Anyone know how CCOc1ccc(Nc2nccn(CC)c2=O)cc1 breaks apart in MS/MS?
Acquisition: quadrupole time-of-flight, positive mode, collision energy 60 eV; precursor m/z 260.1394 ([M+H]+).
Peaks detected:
mz,intensity,formula
80.0502,435,C5H6N+
82.0409,100,C3H4N3+
94.0421,80,C4H4N3+
108.0448,396,C6H6NO+
109.0527,999,C6H7NO+
119.0608,76,
131.0612,105,
132.0459,120,
146.0716,103,
148.0490,73,
158.0716,85,C9H8N3+
159.0554,123,
174.0667,692,C9H8N3O+
186.0671,111,C10H8N3O+
202.0616,119,C10H8N3O2+
202.0980,89,C11H12N3O+
